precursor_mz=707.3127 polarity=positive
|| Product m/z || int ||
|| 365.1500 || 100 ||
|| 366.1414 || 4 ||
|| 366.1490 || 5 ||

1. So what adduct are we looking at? [2M+Na]+
2. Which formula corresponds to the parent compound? C17H19FN6O
3. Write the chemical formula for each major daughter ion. 365.1500 C17H19FN6NaO+
4. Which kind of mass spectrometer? Bruker timsTOF Pro 2
5. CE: 40 eV
